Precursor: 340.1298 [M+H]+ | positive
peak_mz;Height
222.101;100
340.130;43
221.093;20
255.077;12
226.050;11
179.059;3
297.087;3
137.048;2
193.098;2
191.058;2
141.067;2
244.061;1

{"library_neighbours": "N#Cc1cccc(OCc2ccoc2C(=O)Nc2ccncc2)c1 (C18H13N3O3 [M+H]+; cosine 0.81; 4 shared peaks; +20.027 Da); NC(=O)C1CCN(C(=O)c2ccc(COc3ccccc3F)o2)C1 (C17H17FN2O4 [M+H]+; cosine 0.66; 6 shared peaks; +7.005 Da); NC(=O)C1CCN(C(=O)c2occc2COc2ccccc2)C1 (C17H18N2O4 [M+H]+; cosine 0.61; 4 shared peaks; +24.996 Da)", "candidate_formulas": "C18H17N3O4 (+1.8 ppm), C13H23FNO6P (-6.4 ppm), C7H18F4N7O2P (+8.7 ppm); 60 CHNOPSFCl formulas within 10 ppm", "formula": "C18H17N3O4", "fragments": "255.077 C14H11N2O3+, 226.050 C13H8NO3+, 221.093 C11H13N2O3+", "name": "1-{5-[(2-cyanophenoxy)methyl]furan-2-carbonyl}-N-methylazetidine-3-carboxamide", "smiles": "CNC(=O)C1CN(C(=O)c2ccc(COc3ccccc3C#N)o2)C1", "instrument": "Bruker timsTOF Pro 2", "collision_energy": "20 eV", "ccs": "179.3"}
